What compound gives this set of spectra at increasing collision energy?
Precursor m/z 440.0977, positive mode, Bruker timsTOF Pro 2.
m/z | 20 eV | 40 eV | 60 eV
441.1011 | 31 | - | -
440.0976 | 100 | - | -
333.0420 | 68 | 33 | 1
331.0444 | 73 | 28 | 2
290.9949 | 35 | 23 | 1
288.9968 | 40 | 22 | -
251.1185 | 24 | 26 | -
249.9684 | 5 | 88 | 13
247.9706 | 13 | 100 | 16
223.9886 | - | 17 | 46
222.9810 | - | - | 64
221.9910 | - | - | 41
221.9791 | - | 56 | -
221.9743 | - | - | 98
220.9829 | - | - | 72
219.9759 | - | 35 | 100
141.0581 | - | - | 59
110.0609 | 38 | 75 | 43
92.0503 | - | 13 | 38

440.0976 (C22H23BrN3O2+) rules the low-energy spectrum, and 219.9759 (C10H7BrN+) rules the high-energy one.
ADDUCT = [M+H]+
FRAGMENTS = 331.0444 C16H16BrN2O+, 288.9968 C13H10BrN2O+, 251.1185 C16H15N2O+, 247.9706 C11H7BrNO+, 221.9910 C10H9BrN+, 221.9791 C9H7BrN2+, 220.9829 C10H8BrN+, 219.9759 C10H7BrN+
FORMULA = C22H22BrN3O2
SMILES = Cc1ccc(OC2CCN(C(=O)c3cc(C)nc4ccc(Br)cc34)CC2)nc1
NAME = 6-bromo-2-methyl-4-{4-[(5-methylpyridin-2-yl)oxy]piperidine-1-carbonyl}quinoline
